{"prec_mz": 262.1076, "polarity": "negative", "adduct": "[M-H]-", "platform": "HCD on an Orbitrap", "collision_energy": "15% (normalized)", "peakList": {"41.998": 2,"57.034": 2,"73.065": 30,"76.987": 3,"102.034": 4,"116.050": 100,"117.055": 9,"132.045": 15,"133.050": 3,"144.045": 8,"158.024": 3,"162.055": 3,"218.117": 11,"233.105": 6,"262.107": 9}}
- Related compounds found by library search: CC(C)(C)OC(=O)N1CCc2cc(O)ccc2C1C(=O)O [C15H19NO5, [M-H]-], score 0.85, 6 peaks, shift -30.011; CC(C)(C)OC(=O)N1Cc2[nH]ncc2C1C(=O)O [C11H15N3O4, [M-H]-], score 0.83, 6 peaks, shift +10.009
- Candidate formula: C14H17NO4
- Write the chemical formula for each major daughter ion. 233.105 C13H15NO3-; 218.117 C13H16NO2-; 158.024 C9H4NO2-; 144.045 C9H6NO-; 132.045 C8H6NO-; 116.050 C8H6N-; 102.034 C7H4N-; 73.065 C4H9O-
- Substructure-indicative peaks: 41.998 = cyanate
- Connectivity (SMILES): C1c2ccccc2C(C(=O)O)N1C(=O)OC(C)(C)C
